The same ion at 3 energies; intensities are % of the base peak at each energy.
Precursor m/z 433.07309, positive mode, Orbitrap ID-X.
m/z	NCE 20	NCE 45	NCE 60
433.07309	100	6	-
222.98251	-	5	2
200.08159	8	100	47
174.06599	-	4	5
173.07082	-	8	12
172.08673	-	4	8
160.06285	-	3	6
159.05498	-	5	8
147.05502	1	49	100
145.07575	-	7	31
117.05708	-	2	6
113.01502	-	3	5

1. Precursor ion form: [M+H]+
2. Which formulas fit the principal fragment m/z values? 200.08159 C11H10N3O+
3. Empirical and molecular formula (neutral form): C19H17ClN4O4S
4. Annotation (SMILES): O(C)c1ccc(Cl)cc1S(=O)(=O)N1CC(n2nc(-c3ccncc3)ccc2=O)C1
